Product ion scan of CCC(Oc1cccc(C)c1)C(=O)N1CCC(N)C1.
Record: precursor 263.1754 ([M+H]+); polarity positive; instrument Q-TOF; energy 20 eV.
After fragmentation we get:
      m/z rel. int.
   70.067         3
   85.041         9
   87.093        16
  110.098         3
  113.072        28
  121.066        14
  127.124        28
  141.103        23
  149.097        71
  155.119        17
  156.126        27
  263.176       100
Ion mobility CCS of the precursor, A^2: 164.0
